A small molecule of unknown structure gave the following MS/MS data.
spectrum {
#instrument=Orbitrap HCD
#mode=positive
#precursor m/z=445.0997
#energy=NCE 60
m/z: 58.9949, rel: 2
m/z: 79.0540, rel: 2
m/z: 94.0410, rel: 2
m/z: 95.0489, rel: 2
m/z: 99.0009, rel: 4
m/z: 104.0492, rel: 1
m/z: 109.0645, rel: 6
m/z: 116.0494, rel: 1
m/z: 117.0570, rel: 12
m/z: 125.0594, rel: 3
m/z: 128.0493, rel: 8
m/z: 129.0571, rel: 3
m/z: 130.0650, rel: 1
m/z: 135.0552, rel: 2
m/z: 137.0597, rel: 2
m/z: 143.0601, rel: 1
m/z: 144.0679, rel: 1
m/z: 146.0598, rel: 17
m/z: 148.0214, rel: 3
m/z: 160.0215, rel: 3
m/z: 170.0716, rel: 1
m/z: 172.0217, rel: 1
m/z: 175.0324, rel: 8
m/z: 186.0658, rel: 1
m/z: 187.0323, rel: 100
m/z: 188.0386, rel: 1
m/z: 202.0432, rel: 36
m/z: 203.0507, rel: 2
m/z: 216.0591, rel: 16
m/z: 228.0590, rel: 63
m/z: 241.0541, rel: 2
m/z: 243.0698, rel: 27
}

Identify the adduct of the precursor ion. [M+H]+
State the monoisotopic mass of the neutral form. 444.0926
Identify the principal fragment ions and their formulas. 243.0698 C12H11N4S+, 228.0590 C12H10N3S+, 216.0591 C11H10N3S+, 202.0432 C10H8N3S+, 109.0645 C7H9O+
Interpret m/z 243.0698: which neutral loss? C8H10O4S
Suggest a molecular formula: C20H20N4O4S2
Calc. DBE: 13
Groups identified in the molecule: methoxy; sulfonamide; benzene ring; imidazole
2D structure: COc1ccc(OC)c(S(=O)(=O)NCc2c(-c3ccccc3)nc3sc(C)nn23)c1
Molecule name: 2,5-DIMETHOXY-N-({2-METHYL-6-PHENYLIMIDAZO[2,1-B][1,3,4]THIADIAZOL-5-YL}METHYL)BENZENE-1-SULFONAMIDE
